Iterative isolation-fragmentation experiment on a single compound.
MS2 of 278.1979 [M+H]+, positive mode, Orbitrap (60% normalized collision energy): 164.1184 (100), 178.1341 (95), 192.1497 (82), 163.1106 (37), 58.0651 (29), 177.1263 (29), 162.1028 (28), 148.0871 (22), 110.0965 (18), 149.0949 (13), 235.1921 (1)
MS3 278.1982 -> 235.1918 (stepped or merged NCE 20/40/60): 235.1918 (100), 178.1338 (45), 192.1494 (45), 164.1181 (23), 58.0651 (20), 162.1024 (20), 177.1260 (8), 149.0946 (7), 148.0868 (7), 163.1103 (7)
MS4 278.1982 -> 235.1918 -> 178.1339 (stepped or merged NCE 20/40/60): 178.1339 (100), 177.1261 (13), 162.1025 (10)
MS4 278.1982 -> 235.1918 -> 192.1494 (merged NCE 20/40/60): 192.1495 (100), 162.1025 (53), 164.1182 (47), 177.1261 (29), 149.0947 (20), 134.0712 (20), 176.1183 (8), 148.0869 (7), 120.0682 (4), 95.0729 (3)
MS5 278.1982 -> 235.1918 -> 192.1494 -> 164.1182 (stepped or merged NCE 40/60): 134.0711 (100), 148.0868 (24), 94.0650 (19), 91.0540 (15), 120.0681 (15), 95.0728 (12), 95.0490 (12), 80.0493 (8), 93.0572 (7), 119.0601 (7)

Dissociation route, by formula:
C14H24N5O+ -(CHNO)-> C13H23N4+ -(C3H7N)-> C10H16N3+
C14H24N5O+ -(CHNO)-> C13H23N4+ -(C2H5N)-> C11H18N3+ -(C2H4)-> C9H14N3+
Empirical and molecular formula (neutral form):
C14H23N5O
Structure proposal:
CC(C)(C)c1ccnc(N2CCCN(C(N)=O)CC2)n1
